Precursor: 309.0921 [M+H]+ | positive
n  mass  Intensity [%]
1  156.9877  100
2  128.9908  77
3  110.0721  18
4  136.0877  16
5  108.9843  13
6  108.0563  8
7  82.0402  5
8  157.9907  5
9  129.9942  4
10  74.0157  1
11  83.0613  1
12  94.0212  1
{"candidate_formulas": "C14H14ClFN4O (+2.6 ppm), C12H19ClFN2O2P (-2.7 ppm), C9H20ClF2N2O3P (-6.5 ppm), C10H18FN4O2PS (-7.8 ppm), C12H16N6S2 (-9.6 ppm); 62 CHNOPSFCl formulas within 10 ppm", "formula": "C14H14ClFN4O", "fragments": "128.9908 C6H3ClF+; 108.9843 C6H2Cl+; 82.0402 C3H4N3+", "name": "2-chloro-4-fluoro-N-(1-{5H,6H,7H-pyrrolo[2,1-c][1,2,4]triazol-3-yl}ethyl)benzamide", "smiles": "CC(NC(=O)c1ccc(F)cc1Cl)c1nnc2n1CCC2", "instrument": "Bruker timsTOF Pro 2", "collision_energy": "60 eV", "ccs": "169.1"}
